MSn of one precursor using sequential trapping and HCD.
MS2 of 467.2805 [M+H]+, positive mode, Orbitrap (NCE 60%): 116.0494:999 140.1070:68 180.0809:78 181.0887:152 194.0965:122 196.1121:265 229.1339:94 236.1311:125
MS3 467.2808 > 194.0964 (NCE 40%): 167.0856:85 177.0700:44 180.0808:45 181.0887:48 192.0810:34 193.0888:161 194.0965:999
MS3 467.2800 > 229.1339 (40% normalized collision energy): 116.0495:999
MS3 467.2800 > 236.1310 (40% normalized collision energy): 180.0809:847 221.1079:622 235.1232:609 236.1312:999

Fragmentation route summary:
C30H35N4O+ -(C16H23N3O)-> C14H12N+
C30H35N4O+ -(C16H18N2)-> C14H17N2O+
C30H35N4O+ -(C14H19N2O)-> C16H16N2+
What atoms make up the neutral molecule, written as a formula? C30H34N4O
Chemical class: Organoheterocyclic compounds > Diazinanes > Piperazines
Deduced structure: N#Cc1ccc(CNC(=O)CCCCCN2CCN(c3ccccc3-c3ccccc3)CC2)cc1
Which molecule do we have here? 4-(1,1'-Biphenyl)-2-yl-N-((4-cyanophenyl)methyl)-1-piperazinehexanamide
